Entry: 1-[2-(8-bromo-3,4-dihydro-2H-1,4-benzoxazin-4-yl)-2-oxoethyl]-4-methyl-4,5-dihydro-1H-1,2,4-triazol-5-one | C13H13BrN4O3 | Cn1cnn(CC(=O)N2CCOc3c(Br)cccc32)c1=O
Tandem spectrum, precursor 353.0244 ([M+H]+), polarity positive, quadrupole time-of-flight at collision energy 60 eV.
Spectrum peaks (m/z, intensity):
91.0413: 2 | 91.0549: 3 "C7H7+" | 105.0574: 2 "C7H7N+" | 106.0672: 2 | 112.0510: 100 "C4H6N3O+" | 118.0656: 4 "C8H8N+" | 119.0381: 3 | 120.0451: 8 | 146.0602: 4 "C9H8NO+" | 197.9566: 6 "C7H5BrNO+" |
198.9752: 6 "C8H8BrO+" | 225.9877: 12 "C9H9BrNO+"
